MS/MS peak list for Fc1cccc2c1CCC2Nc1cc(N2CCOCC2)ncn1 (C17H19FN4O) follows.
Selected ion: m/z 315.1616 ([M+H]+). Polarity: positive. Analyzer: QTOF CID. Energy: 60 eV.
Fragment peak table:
93.0450, 236; 109.0452, 479; 115.0544, 1000; 133.0452, 513; 135.0609, 966; 137.0714, 256; 181.1088, 579
Collision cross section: 176.7
